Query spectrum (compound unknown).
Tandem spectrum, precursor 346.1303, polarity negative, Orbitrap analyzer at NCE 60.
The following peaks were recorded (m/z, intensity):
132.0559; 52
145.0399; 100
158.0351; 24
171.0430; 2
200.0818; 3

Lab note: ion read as [M-H]-, so M = 346.1303 + 1.0073 = 347.1376 Da.
Of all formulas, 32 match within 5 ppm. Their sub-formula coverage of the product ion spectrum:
C19H17N5O2 -1.9 ppm, 100%
C14H17F4N5O +1.9 ppm, 100%
C10H19FN9O2P -2.2 ppm, 100%
C12H22N5O5P +5.0 ppm, 85%
Coverage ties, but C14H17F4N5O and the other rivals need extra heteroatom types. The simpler C19H17N5O2 is right (-1.9 ppm; RDBE 14).
Top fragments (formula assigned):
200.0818 C11H10N3O-, loss of C8H6N2O
158.0351 C8H4N3O-, loss of C11H12N2O
145.0399 C8H5N2O-, loss of C11H11N3O
132.0559 C7H6N3-, loss of C12H10N2O2
For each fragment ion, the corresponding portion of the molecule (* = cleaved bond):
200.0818 *C(CC)C(=O)Nc1nc2ccccc2[nH]1
158.0351 *C(=O)Nc1nc2ccccc2[nH]1
145.0399 *n1cnc2ccccc2c1=O
132.0559 *Nc1nc2ccccc2[nH]1
Identified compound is N-(1H-benzimidazol-2-yl)-2-(4-oxoquinazolin-3(4H)-yl)butanamide; C19H17N5O2; CCC(C(=O)Nc1nc2ccccc2[nH]1)n1cnc2ccccc2c1=O
